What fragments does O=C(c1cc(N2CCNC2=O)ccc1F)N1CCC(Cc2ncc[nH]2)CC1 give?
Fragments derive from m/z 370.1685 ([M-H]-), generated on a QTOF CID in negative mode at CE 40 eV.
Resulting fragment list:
81.0451, int 335 / 110.0621, int 102 / 116.0510, int 87 / 136.0575, int 134 / 171.0681, int 197 / 174.0784, int 99 / 179.0607, int 98 / 198.0781, int 138 / 257.1647, int 218 / 325.1454, int 119
327.1629, int 1000 / 342.1751, int 232
